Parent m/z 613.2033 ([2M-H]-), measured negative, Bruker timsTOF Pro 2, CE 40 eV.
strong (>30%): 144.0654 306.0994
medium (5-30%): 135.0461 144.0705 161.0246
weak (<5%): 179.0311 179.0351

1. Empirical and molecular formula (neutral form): C15H17NO6
2. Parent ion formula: C30H33N2O12-
3. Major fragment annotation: 306.0994 C15H16NO6-, 161.0246 C9H5O3-, 144.0654 C6H10NO3-, 135.0461 C8H7O2-
4. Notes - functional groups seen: carboxylic acid, amide, benzene ring, morpholine
5. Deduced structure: O=C(O)CC1CN(C(=O)Cc2ccc3c(c2)OCO3)CCO1
